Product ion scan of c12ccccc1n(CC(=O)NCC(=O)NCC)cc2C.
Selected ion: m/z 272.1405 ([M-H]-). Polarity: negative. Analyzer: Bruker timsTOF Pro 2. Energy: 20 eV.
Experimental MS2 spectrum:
>30%:
127.0517 / 130.0665 / 272.1410
5-30%:
99.0572 / 101.0726 / 170.0604
<5%:
201.1031
CCS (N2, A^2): 169.2
